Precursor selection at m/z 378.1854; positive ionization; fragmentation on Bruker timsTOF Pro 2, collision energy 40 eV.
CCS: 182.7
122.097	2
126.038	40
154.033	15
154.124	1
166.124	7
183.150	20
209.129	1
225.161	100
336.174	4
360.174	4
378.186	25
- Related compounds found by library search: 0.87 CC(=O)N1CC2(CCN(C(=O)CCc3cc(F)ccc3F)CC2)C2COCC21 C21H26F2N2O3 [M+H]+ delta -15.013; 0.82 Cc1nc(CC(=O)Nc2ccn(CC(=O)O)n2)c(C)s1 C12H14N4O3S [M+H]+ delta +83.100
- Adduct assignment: [M+H]+
- Formula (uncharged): C19H27N3O3S
- Ion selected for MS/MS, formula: C19H28N3O3S+
- How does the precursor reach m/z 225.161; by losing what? C7H7NOS
- Please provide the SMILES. CCc1nc(CC(=O)N2CCC3(CC2)CN(C(C)=O)C2COCC23)cs1
